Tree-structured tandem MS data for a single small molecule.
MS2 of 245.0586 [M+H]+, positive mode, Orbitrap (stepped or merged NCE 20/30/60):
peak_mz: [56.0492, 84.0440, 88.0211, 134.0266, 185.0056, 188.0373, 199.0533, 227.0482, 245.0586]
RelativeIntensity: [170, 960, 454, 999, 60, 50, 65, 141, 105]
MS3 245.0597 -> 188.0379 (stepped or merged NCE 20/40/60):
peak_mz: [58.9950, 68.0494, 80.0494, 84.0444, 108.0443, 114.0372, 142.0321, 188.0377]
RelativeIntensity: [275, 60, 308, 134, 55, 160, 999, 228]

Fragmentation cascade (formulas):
C9H13N2O4S+ -(C2H3NO)-> C7H10NO3S+
Q: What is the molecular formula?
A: C9H12N2O4S
Q: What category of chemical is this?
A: Carboxylic acids and derivatives / Amino acids, peptides, and analogues
Q: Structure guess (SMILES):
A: O=C1CCC(C(=O)N2CSCC2C(=O)O)N1
Q: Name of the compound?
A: Pidotimod
